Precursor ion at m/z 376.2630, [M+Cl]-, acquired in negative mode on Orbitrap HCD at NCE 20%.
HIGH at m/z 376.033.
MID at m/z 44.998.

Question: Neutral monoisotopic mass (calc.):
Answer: 341.2930
Question: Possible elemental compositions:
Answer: C20H39NO3 (+1.8 ppm)
Question: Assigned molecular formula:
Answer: C20H39NO3
Question: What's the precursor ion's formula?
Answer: C20H39ClNO3-
Question: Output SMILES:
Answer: CCCCCCCCCCCCCC=CC(O)C(CO)NC(C)=O
Question: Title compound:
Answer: N-acetylsphingosine
